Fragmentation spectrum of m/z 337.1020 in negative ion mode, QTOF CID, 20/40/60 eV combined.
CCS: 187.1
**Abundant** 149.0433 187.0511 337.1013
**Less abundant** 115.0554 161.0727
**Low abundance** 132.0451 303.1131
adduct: [M-H]-
candidate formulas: C19H18N2O2S (+1.1 ppm), C14H21F3N2S2 (-1.6 ppm), C8H21ClF2N6O2S (-3.1 ppm); 79 CHNOPSFCl formulas within 10 ppm
formula: C19H18N2O2S
fragments: 187.0511 C10H7N2O2-, 161.0727 C9H9N2O-, 149.0433 C9H9S-, 132.0451 C8H6NO-, 115.0554 C9H7-
smiles: O=C1NCCc2ccc(NC(=O)C3SCCc4ccccc43)cc21
